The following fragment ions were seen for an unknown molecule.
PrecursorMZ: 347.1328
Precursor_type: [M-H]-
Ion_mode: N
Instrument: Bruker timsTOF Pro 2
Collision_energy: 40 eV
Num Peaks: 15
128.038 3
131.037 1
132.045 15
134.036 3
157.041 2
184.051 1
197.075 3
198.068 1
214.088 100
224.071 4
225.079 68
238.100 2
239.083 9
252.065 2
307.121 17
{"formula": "C17H18F2N4O2", "smiles": "Cc1[nH]nc(C(F)F)c1NC(=O)c1cccc(NC(=O)C2CC2C)c1"}
